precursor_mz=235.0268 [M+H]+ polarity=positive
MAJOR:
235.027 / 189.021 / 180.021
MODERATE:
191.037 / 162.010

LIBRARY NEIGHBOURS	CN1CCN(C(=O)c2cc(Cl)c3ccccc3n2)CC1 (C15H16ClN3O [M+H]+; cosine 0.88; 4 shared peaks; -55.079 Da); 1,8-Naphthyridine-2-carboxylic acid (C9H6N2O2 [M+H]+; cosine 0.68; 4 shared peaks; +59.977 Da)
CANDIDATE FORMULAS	C11H7ClN2O2 (-0.3 ppm), C8H11Cl2F3 (+2.3 ppm), C9H3FN4O3 (+2.6 ppm), C9H11FO2S2 (+4.6 ppm); 13 CHNOPSFCl formulas within 5 ppm
FORMULA	C11H7ClN2O2
FRAGMENTS	191.037 C10H8ClN2+; 189.021 C10H6ClN2+
NEUTRAL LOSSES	CO2 (carbon dioxide) to 191.037; CH2O2 (formic acid (or H2O + CO)) to 189.021
NAME	6-(2-chlorophenyl)pyrimidine-4-carboxylic acid
SMILES	O=C(O)c1cc(-c2ccccc2Cl)ncn1
INSTRUMENT	Orbitrap ID-X
COLLISION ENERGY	NCE 20%
